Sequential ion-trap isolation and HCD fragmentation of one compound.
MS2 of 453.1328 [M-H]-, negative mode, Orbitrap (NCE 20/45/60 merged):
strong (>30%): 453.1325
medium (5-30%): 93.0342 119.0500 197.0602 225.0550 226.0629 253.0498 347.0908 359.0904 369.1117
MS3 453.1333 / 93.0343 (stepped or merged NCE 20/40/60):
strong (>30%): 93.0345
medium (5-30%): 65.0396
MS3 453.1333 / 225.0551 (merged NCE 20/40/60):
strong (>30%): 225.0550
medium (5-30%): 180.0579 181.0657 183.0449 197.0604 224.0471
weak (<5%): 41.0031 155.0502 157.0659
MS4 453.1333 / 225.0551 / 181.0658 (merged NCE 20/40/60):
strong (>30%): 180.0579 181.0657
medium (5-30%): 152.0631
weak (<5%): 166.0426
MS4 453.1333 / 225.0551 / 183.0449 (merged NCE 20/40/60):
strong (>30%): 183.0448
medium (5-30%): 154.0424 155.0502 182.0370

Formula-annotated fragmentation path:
C28H21O6-, minus C22H16O5 gives C6H5O-
C28H21O6-, minus C14H12O3 gives C14H9O3-, minus CO2 gives C13H9O-
C28H21O6-, minus C14H12O3 gives C14H9O3-, minus C2H2O gives C12H7O2-
{"formula": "C28H22O6", "np_class": "Shikimates and Phenylpropanoids > Stilbenoids > Oligomeric stibenes", "smiles": "Oc1ccc(C=Cc2cc(O)cc3c2C(c2cc(O)cc(O)c2)C(c2ccc(O)cc2)O3)cc1", "name": "Epsilon-viniferin", "reported_from": "Vitis vinifera, Gnetum parvifolium, Vitis heyneana, Gnetum latifolium and 39 more"}
